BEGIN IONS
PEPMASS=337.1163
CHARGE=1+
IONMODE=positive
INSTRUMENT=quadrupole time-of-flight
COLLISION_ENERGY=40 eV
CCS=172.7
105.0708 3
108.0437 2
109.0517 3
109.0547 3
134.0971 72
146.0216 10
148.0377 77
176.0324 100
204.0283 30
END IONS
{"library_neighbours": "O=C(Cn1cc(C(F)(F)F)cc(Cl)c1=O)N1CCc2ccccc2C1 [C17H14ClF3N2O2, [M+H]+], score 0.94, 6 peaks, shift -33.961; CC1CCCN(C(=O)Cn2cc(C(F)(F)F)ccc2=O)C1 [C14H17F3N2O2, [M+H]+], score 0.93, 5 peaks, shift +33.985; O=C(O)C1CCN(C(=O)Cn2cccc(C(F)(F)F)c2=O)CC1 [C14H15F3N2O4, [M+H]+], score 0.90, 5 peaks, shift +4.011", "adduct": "[M+H]+", "formula": "C17H15F3N2O2", "precursor_ion": "C17H16F3N2O2+", "fragments": "204.0283 C8H5F3NO2+, 176.0324 C7H5F3NO+, 148.0377 C6H5F3N+, 146.0216 C6H3F3N+, 109.0517 C6H7NO+", "smiles": "O=C(Cn1cc(C(F)(F)F)ccc1=O)N1CCc2ccccc2C1"}
